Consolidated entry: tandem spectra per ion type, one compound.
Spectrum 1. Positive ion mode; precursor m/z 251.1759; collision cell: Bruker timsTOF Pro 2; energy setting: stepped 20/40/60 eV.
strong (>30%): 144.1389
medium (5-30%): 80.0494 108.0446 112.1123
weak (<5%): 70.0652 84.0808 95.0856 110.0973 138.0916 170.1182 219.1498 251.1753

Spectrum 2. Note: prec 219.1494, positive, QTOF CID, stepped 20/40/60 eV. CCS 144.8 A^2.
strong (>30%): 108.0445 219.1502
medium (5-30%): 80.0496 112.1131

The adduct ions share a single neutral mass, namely 250.1686 from 251.1759 as [M+H]+; 250.1683 from 219.1494 as [M+H-CH3OH]+.
formula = C14H22N2O2
fragments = from the [M+H]+ precursor, 144.1389 C8H18NO+; 112.1123 C7H14N+; 108.0446 C6H6NO+; 80.0494 C5H6N+
name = 3-(methoxymethyl)-1-(3-methyl-1H-pyrrole-2-carbonyl)azepane
smiles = COCC1CCCCN(C(=O)c2[nH]ccc2C)C1
